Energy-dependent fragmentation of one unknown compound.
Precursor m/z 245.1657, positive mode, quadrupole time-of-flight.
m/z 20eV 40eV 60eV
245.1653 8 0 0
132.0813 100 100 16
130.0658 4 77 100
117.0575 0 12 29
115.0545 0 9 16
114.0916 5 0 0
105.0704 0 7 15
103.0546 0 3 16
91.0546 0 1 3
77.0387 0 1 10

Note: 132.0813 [C9H10N+] is the top peak at low CE, replaced by 130.0658 [C9H8N+] once the energy is high.
ADDUCT	[M+H]+
FRAGMENTS	132.0813 C9H10N+, 130.0658 C9H8N+, 117.0575 C8H7N+, 115.0545 C9H7+, 105.0704 C8H9+, 103.0546 C8H7+
FORMULA	C15H20N2O
SMILES	O=C(NCCC1CC1)C1Cc2ccccc2CN1
